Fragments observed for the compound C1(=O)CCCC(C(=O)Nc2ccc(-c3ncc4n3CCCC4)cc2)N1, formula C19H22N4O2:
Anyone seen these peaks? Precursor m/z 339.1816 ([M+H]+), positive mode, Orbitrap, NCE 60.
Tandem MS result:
m/z 214.1341 = 1.000, 213.1263 = 0.519, 240.1135 = 0.242, 98.0601 = 0.238, 172.0871 = 0.160, 96.0808 = 0.149, 252.1498 = 0.148, 55.0179 = 0.136, 79.0542 = 0.111, 311.1871 = 0.097, 268.1447 = 0.097, 240.1496 = 0.095.
